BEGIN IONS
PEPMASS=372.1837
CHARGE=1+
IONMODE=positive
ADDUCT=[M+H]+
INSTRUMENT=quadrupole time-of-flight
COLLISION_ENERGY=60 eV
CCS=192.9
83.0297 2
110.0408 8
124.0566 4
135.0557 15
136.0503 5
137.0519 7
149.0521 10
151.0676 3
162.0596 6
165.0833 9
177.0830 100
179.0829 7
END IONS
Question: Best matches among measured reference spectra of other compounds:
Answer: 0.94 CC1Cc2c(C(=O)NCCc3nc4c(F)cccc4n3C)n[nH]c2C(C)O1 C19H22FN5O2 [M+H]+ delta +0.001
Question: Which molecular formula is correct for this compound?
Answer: C19H22FN5O2
Question: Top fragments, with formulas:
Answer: 177.0830 C10H10FN2+, 149.0521 C8H6FN2+, 135.0557 C7H7N2O+
Question: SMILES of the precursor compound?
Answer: CC1Cc2c(C(=O)NCCc3nc4ccc(F)cc4n3C)n[nH]c2C(C)O1
